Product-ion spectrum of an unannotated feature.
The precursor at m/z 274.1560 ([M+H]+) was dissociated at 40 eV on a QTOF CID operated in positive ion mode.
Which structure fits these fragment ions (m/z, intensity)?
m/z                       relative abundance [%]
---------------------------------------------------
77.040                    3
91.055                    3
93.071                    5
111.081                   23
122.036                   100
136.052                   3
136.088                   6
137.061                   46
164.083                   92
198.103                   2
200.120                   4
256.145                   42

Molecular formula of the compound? C15H19N3O2. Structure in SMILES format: C1CCCn2nc(NC(=O)c3oc(CC)cc3C)cc21.
